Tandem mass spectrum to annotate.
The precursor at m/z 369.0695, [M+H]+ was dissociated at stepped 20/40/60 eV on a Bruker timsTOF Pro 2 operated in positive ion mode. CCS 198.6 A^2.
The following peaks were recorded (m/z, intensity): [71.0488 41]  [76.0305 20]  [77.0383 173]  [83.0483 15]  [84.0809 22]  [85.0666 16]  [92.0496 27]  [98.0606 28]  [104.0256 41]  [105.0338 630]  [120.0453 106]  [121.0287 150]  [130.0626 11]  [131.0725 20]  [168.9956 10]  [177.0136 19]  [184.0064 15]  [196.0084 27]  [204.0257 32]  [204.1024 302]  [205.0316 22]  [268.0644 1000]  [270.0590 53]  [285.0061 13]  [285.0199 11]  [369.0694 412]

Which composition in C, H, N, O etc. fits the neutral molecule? C14H16N4O4S2. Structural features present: amide, sulfonamide, benzene ring. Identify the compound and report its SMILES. O=C(Nc1nncs1)c1ccc(S(=O)(=O)NCC2CCCO2)cc1.
